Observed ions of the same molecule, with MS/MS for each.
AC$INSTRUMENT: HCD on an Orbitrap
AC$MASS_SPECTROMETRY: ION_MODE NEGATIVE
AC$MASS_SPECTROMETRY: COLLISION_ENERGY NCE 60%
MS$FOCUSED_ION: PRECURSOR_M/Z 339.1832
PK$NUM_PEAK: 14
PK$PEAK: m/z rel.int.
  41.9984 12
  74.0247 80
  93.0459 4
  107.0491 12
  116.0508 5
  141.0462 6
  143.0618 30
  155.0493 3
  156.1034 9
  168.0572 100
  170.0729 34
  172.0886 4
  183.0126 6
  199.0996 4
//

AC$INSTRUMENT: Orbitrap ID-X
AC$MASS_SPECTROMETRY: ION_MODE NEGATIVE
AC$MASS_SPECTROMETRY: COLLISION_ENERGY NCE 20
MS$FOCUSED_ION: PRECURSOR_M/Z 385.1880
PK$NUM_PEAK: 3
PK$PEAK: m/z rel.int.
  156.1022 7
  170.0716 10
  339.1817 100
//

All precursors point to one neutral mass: 340.1905 from 339.1832 as [M-H]-, 340.1898 from 385.1880 as [M+HCOO]-.
FORMULA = C19H24N4O2
FRAGMENTS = from the [M+HCOO]- precursor, 339.1817 C19H23N4O2-, 170.0716 C10H8N3-
SMILES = O=C(COC1CCCCC1)N1CCc2[nH]cnc2C1c1cccnc1
